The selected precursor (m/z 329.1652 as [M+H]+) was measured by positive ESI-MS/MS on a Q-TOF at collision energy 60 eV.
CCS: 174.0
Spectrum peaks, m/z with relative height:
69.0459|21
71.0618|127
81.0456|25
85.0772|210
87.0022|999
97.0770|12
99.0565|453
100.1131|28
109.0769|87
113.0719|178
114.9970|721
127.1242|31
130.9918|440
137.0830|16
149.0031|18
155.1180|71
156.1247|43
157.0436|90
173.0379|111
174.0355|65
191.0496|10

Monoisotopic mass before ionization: 328.1569. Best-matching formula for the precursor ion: C14H25N4O3S+. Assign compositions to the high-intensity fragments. 114.9970 C3H3N2OS+; 99.0565 C4H7N2O+; 87.0022 C2H3N2S+. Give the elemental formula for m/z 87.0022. C2H3N2S+. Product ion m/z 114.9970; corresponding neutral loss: C11H22N2O2. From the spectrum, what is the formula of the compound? C14H24N4O3S. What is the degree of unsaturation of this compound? 5. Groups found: lactam; sulfonamide; piperazine; imidazole. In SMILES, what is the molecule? CC(C)CN1CCN(S(=O)(=O)c2cn(C(C)C)cn2)CC1=O.
